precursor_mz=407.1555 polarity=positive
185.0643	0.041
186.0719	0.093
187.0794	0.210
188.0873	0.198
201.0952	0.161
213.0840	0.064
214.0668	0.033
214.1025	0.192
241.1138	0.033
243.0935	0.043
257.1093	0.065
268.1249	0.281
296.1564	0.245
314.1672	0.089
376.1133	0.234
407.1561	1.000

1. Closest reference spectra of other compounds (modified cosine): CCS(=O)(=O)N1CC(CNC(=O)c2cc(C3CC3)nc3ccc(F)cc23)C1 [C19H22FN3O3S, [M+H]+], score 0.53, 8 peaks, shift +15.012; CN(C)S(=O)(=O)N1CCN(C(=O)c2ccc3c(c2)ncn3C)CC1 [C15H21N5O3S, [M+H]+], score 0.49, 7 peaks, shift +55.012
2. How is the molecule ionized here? [M+H]+
3. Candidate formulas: C16H30ClF2O5P (-1.3 ppm), C10H25F2N8O3PS (+1.5 ppm), C19H23FN4O3S (+1.8 ppm), C14H26N6O4S2 (+6.2 ppm), C17H23ClN8S (+6.7 ppm); 161 CHNOPSFCl formulas within 10 ppm
4. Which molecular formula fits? C19H23FN4O3S
5. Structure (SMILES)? CNS(=O)(=O)NC1CCN(C(=O)c2cc(C3CC3)nc3ccc(F)cc23)CC1
6. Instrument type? Bruker timsTOF Pro 2
7. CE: 20/40/60 eV combined
8. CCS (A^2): 191.5
